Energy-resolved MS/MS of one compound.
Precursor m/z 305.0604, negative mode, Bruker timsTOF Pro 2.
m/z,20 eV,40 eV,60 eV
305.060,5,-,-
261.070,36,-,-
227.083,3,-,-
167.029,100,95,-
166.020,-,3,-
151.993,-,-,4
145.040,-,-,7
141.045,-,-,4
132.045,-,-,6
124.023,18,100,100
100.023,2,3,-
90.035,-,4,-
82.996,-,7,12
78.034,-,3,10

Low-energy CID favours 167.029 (C7H7N2OS-), whereas high-energy CID favours 124.023 (C6H6NS-).
{"adduct": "[M-H]-", "formula": "C14H14N2O4S", "smiles": "Cc1cc(CNC(=O)c2csc(C3CC3)n2)oc1C(=O)O"}
